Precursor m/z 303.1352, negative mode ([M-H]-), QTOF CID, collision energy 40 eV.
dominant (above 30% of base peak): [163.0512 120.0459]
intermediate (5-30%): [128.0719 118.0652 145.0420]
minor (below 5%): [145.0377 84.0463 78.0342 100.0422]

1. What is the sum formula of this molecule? C16H20N2O4
2. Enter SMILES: O=C(NCC1(C(=O)O)CCC1)C1CCOC1c1ccncc1
3. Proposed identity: rac-1-({[(2R,3R)-2-(pyridin-4-yl)oxolan-3-yl]formamido}methyl)cyclobutane-1-carboxylic acid
